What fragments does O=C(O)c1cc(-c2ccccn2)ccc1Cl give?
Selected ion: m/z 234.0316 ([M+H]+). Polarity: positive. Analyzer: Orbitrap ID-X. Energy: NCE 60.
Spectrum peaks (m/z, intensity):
96.044 (100), 188.026 (75, C11H7ClN+), 78.034 (75, C5H4N+), 154.065 (60, C11H8N+), 153.057 (56, C11H7N+), 145.065 (32), 190.042 (25, C11H9ClN+), 51.023 (21), 127.054 (16), 216.021 (14, C12H7ClNO+), 170.060 (10, C11H8NO+), 128.049 (9), 146.060 (7), 128.062 (6), 155.073 (5, C11H9N+), 53.039 (4), 152.049 (4, C11H6N+), 126.046 (4), 162.010 (3)
